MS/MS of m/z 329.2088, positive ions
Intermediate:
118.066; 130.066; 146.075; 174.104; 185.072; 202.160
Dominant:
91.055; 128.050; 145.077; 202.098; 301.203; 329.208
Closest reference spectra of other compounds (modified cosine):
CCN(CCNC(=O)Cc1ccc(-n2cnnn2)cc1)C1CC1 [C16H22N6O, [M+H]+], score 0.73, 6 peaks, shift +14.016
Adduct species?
[M+H]+
Neutral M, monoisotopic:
328.2012
Formula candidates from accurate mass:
C17H24N6O (+1.1 ppm), C11H26F2N6O3 (-5.9 ppm), C10H29N6O4P (+8.3 ppm), C17H29FN2OS (+9.3 ppm); 26 CHNOPSFCl formulas within 10 ppm
Elemental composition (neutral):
C17H24N6O
What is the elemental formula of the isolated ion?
C17H25N6O+
Top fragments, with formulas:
145.077 C9H9N2+; 130.066 C9H8N+; 128.050 C9H6N+; 118.066 C8H8N+; 91.055 C7H7+
Write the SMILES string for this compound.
C(NC(=O)Cn1cnnn1)c1ccc(CN2CCC(C)CC2)cc1
Compound:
N-({4-[(4-methylpiperidin-1-yl)methyl]phenyl}methyl)-2-(1H-1,2,3,4-tetrazol-1-yl)acetamide
Instrument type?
Bruker timsTOF Pro 2
CE:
stepped 20/40/60 eV
Collision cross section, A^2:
170.9
